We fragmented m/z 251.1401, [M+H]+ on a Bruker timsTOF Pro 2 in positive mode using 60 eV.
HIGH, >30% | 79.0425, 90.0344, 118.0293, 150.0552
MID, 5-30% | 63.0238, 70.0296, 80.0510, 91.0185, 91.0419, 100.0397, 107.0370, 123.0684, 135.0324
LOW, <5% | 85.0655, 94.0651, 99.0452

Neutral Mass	250.1317
Fragments	118.0293 C7H4NO+, 90.0344 C6H4N+, 79.0425 C5H5N+
Formula	C13H18N2O3
Smiles	COc1ccc(CC(=O)N2CCC(OC)C2)nc1
